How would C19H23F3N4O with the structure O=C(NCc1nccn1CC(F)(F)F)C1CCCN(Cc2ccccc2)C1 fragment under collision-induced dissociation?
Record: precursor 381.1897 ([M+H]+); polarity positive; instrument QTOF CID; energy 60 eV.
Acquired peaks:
dominant (30-100%): 91.055
intermediate (5-30%): 163.049 [C6H6F3N2+] 174.129
minor (0-5%): 202.123 [C13H16NO+]
CCS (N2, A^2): 189.7
